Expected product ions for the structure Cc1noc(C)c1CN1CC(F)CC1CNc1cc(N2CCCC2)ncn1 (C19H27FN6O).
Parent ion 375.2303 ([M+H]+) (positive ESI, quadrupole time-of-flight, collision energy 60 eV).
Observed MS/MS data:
**> 30 %** 68.0500 [C4H6N+],110.0604 [C6H8NO+],165.1138 [C8H13N4+],189.1140 [C10H13N4+]
**5–30 %** 102.0719 [C5H9FN+],121.0764 [C7H9N2+],203.1295 [C11H15N4+],229.1450 [C13H17N4+]
